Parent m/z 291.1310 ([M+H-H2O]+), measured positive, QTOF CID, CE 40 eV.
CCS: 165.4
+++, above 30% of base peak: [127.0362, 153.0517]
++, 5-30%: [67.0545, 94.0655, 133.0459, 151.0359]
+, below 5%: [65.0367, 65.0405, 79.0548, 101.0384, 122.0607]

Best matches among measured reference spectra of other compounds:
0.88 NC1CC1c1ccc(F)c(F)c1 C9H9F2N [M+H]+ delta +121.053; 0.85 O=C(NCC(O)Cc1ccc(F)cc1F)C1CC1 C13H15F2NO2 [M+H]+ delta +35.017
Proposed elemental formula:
C16H18F2N2O2
What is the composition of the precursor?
C16H17F2N2O+
Fragmentation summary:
153.0517 C9H7F2+, 151.0359 C9H5F2+, 127.0362 C7H5F2+, 94.0655 C6H8N+, 67.0545 C5H7+
In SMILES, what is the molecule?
N#CC1(C(=O)NCC(O)Cc2ccc(F)cc2F)CCCC1
